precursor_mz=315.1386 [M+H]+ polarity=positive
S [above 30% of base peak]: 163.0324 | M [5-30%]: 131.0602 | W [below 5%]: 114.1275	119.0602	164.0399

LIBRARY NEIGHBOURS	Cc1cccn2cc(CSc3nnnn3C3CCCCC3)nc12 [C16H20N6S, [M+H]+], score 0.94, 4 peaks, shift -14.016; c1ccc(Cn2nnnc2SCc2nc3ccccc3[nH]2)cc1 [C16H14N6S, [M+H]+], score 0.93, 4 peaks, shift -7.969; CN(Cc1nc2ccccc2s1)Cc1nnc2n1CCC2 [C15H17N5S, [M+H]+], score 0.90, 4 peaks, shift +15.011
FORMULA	C15H18N6S
SMILES	c1ccc2nc(CSc3nnnn3C3CCCCC3)[nH]c2c1
NAME	2-[(1-cyclohexyltetrazol-5-yl)sulfanylmethyl]-1H-benzimidazole
INSTRUMENT	Orbitrap ID-X
COLLISION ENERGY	NCE 30%
